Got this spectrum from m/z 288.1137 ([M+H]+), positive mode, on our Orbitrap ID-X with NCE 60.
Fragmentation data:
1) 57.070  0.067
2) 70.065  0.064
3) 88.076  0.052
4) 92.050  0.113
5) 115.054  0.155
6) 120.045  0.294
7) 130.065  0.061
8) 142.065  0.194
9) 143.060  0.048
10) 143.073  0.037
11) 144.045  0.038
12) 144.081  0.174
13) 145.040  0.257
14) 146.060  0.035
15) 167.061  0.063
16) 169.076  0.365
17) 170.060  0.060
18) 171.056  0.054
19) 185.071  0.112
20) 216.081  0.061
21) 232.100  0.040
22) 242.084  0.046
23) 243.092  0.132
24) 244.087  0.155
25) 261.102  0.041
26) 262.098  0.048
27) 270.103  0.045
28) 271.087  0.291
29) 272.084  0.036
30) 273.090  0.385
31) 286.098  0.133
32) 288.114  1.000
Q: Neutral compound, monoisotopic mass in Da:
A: 287.1059
Q: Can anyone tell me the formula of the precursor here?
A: C18H14N3O+
Q: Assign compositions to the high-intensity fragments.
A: 273.090 C17H11N3O+; 271.087 C18H11N2O+; 244.087 C16H10N3+; 145.040 C8H5N2O+; 144.081 C10H10N+; 142.065 C10H8N+; 130.065 C9H8N+; 115.054 C9H7+
Q: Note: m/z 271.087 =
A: C18H11N2O+
Q: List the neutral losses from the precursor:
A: H3N (ammonia) to 271.087
Q: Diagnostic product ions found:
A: 130.065 = indolylmethyl (quinolinium)
Q: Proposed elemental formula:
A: C18H13N3O
Q: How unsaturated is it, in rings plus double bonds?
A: 14
Q: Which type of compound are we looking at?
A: Pyridoindoles
Q: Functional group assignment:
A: benzene ring, indole, pyrimidine
Q: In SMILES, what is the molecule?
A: O=c1c2ccccc2nc2n1CCc1c-2[nH]c2ccccc12
Q: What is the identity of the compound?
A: Rutaecarpine
